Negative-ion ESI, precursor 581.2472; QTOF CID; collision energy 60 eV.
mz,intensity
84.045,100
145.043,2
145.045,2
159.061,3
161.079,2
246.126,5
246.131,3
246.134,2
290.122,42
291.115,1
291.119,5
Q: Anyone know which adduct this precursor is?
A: [2M-H]-
Q: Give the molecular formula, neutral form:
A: C16H18FNO3
Q: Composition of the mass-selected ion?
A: C32H35F2N2O6-
Q: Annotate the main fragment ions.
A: 84.045 C4H6NO-
Q: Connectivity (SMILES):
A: CC1CCc2c(F)cccc2C1NC(=O)C1CC1C(=O)O
